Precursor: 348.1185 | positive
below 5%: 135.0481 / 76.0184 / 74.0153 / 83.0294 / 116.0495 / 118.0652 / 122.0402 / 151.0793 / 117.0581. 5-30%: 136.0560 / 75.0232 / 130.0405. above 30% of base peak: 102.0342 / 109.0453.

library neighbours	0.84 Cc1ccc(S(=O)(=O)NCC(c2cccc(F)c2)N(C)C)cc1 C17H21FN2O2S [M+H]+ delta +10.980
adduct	[M+H]+
neutral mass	347.1104
formula	C17H18FN3O2S
precursor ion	C17H19FN3O2S+
diagnostic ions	109.0453 = fluorobenzyl
smiles	CN(C)C(CNS(=O)(=O)c1cccc(C#N)c1)c1cccc(F)c1
instrument	Bruker timsTOF Pro 2
collision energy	60 eV
ccs	183.4
